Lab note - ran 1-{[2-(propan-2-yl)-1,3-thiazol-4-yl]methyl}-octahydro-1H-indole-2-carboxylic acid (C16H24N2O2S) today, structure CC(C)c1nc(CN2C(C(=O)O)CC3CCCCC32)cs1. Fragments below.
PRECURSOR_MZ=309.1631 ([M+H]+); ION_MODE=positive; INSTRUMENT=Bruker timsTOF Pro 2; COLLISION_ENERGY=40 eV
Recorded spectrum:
above 30% of base peak at m/z 140.054 [C7H10NS+].
5-30% at m/z 70.995 263.158 [C15H23N2S+].
